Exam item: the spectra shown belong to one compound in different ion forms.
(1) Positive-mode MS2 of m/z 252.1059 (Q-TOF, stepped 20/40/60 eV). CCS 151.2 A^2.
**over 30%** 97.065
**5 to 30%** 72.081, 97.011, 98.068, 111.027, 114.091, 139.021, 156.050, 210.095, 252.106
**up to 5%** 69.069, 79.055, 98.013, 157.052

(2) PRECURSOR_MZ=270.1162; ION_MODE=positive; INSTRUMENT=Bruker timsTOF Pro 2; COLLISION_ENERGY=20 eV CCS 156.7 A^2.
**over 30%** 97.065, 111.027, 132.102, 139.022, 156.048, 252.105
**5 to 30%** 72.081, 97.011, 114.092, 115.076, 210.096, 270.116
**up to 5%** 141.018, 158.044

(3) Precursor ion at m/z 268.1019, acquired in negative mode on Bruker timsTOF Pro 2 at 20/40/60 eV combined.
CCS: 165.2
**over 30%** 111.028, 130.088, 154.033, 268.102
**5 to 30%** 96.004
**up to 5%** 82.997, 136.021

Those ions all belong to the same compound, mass 269.1092 from 252.1059 as [M+H-H2O]+; 269.1089 from 270.1162 as [M+H]+; 269.1092 from 268.1019 as [M-H]-.
formula: C13H19NO3S
fragments: from the [M-H]- precursor, 154.033 C7H8NOS-, 130.088 C6H12NO2-, 111.028 C6H7S-, 96.004 C5H4S-
smiles: CCC(C)(CC(=O)O)NC(=O)CCc1ccsc1
